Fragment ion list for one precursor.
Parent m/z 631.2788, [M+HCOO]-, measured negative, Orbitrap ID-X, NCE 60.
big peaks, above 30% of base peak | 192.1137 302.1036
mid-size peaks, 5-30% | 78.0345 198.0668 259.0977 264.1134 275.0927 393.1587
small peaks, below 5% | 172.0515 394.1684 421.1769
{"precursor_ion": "C35H35N8O4-", "fragments": "302.1036 C17H12N5O-, 275.0927 C16H11N4O-, 264.1134 C16H14N3O-, 192.1137 C10H14N3O-, 78.0345 C5H4N-", "formula": "C34H34N8O2", "rdbe": "22", "class": "Benzenoids > Benzene and substituted derivatives > Anilides", "smiles": "Cc1ccc(NC(=O)c2ccc(CN(CCN(C)C)C(=O)c3cccnc3)cc2)cc1Nc1nccc(-c2cccnc2)n1", "name": "PDGFRalpha kinase inhibitor 1"}
